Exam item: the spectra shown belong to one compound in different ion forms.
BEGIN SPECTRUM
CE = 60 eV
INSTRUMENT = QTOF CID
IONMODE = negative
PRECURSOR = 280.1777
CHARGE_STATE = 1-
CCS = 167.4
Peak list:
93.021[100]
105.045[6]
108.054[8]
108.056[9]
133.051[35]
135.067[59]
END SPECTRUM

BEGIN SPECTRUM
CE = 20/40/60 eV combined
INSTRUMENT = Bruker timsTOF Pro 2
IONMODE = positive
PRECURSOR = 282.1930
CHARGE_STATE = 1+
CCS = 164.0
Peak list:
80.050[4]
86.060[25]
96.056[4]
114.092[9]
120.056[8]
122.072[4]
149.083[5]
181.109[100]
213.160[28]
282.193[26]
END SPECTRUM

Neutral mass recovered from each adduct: 281.1850 from 280.1777 as [M-H]-, 281.1857 from 282.1930 as [M+H]+.
1. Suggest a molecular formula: C13H23N5O2
2. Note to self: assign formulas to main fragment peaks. from the [M-H]- precursor, 135.067 C6H7N4-, 133.051 C6H5N4-, 108.056 C5H6N3-, 105.045 C6H5N2-, 93.021 C3HN4-
3. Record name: N-ethyl-3-[(2S,4R)-4-methoxy-2-(1H-1,2,4-triazol-5-yl)pyrrolidin-1-yl]-N-methylpropanamide
4. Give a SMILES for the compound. CCN(C)C(=O)CCN1CC(OC)CC1c1ncn[nH]1
